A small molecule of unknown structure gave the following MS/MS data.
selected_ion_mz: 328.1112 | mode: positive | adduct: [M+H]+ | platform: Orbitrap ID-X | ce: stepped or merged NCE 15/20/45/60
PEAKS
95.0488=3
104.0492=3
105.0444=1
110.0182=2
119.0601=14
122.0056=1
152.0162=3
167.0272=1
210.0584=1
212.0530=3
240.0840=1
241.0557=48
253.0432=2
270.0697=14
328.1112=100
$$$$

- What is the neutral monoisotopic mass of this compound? 327.1041
- Annotated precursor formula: C17H18N3O2S+
- Annotate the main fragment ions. 270.0697 C14H12N3OS+
- Calculated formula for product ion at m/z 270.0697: C14H12N3OS+
- Proposed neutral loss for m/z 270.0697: C3H6O
- Best-fit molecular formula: C17H17N3O2S
- DBE: 11
- Substructures: benzene ring, thiophene, pyrimidine
- Molecule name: 3-amino-6,6-dimethyl-2-phenyl-3,5,6,8-tetrahydro-4H-pyrano[4',3':4,5]thieno[2,3-d]pyrimidin-4-one
- 2D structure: CC1(C)Cc2c(sc3nc(-c4ccccc4)n(N)c(=O)c23)CO1
